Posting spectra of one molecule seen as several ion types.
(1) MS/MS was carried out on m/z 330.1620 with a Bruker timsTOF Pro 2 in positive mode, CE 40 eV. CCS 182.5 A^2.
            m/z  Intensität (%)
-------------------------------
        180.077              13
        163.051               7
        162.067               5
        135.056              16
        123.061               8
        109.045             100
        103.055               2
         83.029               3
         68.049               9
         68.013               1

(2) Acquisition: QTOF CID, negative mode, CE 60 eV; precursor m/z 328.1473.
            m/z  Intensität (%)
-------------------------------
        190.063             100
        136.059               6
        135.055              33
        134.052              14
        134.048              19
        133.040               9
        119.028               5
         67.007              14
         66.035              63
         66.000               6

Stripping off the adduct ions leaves 329.1547 from 330.1620 as [M+H]+; 329.1546 from 328.1473 as [M-H]-.
Which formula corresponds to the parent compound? C18H20FN3O2. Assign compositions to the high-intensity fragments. from the [M-H]- precursor, 190.063 C9H8N3O2-; 135.055 C7H7N2O-; 134.052 C9H7F-; 134.048 C7H6N2O-; 133.040 C7H5N2O-. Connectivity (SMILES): C(=O)(NCC(C)(C)c1ccccc1F)c1cc(=O)[nH]c(C2CC2)n1.
